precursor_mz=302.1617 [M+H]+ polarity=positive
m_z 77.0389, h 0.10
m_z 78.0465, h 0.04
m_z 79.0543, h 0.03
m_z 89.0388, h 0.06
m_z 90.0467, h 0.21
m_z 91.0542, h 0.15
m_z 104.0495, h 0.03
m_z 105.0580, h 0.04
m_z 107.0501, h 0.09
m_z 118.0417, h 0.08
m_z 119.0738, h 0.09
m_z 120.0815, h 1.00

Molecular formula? C15H19N5O2
Molecule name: 1-{[4-(methylcarbamoyl)phenyl]methyl}-5-propyl-1H-1,2,4-triazole-3-carboxamide
Propose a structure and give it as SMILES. CCCc1nc(C(N)=O)nn1Cc1ccc(C(=O)NC)cc1
Instrument: Bruker timsTOF Pro 2
Which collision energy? 60 eV
Collision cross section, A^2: 178.6
